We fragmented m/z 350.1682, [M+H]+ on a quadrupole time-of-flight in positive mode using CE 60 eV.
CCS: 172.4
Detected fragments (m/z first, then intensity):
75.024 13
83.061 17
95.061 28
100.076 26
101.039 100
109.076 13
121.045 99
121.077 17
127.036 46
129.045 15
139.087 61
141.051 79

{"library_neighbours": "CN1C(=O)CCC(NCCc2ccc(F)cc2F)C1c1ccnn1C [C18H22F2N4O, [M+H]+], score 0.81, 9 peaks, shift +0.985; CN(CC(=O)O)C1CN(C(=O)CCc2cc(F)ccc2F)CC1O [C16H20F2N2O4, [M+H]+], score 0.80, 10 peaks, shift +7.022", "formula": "C18H21F2N3O2", "fragments": "141.051 C8H7F2+; 139.087 C7H11N2O+; 121.045 C8H6F+", "diagnostic_ions": "100.076 = methylene-morpholinium", "smiles": "Cc1cnn(CC2CN(C(=O)CCc3cc(F)ccc3F)CCO2)c1", "name": "3-(2,5-difluorophenyl)-1-{2-[(4-methyl-1H-pyrazol-1-yl)methyl]morpholin-4-yl}propan-1-one"}
